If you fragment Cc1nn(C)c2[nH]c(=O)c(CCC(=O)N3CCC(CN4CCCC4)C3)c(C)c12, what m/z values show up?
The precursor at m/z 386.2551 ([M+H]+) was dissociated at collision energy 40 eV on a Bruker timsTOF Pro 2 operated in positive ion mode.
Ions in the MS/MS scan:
STRONG at m/z 190.098 [C10H12N3O+].
MEDIUM at m/z 232.109 [C12H14N3O2+], 155.155 [C9H19N2+].
WEAK at m/z 204.114 [C11H14N3O+], 84.082 [C5H10N+].
